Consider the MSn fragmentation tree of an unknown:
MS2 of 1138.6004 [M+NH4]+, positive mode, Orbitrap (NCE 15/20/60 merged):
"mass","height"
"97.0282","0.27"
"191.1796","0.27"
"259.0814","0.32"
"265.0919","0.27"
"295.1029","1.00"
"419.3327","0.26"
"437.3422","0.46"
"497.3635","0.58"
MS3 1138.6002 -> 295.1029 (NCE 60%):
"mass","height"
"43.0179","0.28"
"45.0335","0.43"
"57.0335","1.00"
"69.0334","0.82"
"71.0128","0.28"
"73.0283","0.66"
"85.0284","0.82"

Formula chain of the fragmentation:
C54H92NO24+ -(C43H73NO15)-> C11H19O9+
Anyone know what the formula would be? C54H88O24
Resolved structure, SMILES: CC(=O)OC1CC(C)(C)CC2C13C(O)CC1(C)C4(C)CCC5C(C)(C)C(OC6OCC(OC7OC(CO)C(O)C(O)C7OC7OCC(O)C(O)C7O)C(O)C6OC6OC(CO)C(O)C(O)C6O)CCC5(C)C4CCC21OC3O
Organisms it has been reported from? Anagallis arvensis
